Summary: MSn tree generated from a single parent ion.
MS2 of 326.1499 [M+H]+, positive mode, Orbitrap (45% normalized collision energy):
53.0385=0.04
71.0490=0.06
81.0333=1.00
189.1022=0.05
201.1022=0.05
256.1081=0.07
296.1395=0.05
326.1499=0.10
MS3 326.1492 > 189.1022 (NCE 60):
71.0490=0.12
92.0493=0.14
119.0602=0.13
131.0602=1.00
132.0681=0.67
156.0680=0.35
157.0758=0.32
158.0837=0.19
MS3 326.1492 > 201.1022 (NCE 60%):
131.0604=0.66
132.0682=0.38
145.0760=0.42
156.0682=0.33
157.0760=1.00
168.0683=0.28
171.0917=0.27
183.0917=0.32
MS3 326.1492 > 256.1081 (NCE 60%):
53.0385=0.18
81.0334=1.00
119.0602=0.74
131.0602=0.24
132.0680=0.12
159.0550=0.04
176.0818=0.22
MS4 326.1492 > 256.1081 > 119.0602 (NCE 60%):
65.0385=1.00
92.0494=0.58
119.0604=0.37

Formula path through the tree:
C18H20N3O3+ -(C7H7NO2)-> C11H13N2O+
C18H20N3O3+ -(C6H7NO2)-> C12H13N2O+
C18H20N3O3+ -(C4H6O)-> C14H14N3O2+ -(C7H7NO2)-> C7H7N2+
Formula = C18H19N3O3
Smiles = O=C(Cn1c(C2CCCO2)nc2ccccc21)NCc1ccco1
